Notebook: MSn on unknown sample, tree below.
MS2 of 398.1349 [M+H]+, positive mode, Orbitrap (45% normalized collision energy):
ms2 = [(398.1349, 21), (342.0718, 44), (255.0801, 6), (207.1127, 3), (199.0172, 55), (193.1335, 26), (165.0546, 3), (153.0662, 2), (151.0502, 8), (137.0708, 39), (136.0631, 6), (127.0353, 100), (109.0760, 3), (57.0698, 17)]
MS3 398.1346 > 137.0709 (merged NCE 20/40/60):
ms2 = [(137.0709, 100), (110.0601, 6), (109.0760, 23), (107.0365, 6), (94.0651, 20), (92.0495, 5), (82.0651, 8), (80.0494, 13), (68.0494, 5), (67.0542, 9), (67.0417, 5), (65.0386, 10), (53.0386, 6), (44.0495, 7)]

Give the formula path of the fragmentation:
C18H22F2N3O3S+ -(C11H13F2NO2S)-> C7H9N2O+
1. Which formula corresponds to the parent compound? C18H21F2N3O3S
2. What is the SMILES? CC(C)CN1CCn2cc(S(=O)(=O)NCc3ccc(F)cc3F)cc2C1=O
